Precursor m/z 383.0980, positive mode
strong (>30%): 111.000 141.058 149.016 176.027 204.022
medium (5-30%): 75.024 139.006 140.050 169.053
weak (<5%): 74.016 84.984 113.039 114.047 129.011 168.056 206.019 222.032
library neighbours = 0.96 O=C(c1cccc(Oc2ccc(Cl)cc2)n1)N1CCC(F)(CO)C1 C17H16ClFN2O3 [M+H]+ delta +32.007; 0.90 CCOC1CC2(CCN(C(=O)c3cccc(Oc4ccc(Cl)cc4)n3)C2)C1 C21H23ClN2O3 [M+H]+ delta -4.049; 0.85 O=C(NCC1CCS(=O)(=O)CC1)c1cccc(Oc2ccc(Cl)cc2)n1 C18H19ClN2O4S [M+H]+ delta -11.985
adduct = [M+H]+
neutral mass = 382.0896
formula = C18H17ClF2N2O3
fragments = 176.027 C10H7ClN+, 140.050 C10H6N+, 74.016 C6H2+
smiles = O=C(c1cccc(Oc2ccc(Cl)cc2)n1)N1CCOCC1CC(F)F
name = 4-[6-(4-chlorophenoxy)pyridine-2-carbonyl]-3-(2,2-difluoroethyl)morpholine
instrument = Bruker timsTOF Pro 2
collision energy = 60 eV
ccs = 185.0
